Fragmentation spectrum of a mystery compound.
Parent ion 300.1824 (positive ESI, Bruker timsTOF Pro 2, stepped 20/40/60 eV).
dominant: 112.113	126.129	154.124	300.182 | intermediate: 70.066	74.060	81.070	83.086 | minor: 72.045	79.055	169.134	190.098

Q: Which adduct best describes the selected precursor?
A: [M+H]+
Q: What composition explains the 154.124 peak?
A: C9H16NO+
Q: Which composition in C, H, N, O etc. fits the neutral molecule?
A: C16H21N5O
Q: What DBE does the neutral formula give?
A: 9
Q: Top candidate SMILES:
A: C(=O)(Cn1nnc(-c2ccccc2)n1)N(C)C1CCCCC1
